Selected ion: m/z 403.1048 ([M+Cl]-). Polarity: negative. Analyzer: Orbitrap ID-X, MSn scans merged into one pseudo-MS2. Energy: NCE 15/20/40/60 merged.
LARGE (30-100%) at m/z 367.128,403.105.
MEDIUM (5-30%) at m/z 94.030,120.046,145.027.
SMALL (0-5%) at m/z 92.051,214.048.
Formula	C18H19F3N2O3
Precursor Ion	C18H19ClF3N2O3-
Fragments	367.128 C18H18F3N2O3-, 145.027 C7H4F3-, 120.046 C7H6NO-
Neutral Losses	ClH (hydrogen chloride) to 367.128
Groups	amide, methoxy, benzene ring, pyridine, trifluoromethyl
Smiles	COCCn1cc(C(=O)NC(C)c2cccc(C(F)(F)F)c2)ccc1=O
